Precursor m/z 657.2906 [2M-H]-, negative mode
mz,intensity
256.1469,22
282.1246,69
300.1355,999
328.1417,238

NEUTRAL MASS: 329.1488
FORMULA: C16H19N5O3
SMILES: O=C(c1cccc(-n2cnnn2)c1)N1CCCCC1CCC(=O)O
INSTRUMENT: Bruker timsTOF Pro 2
COLLISION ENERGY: 40 eV
CCS: 240.6
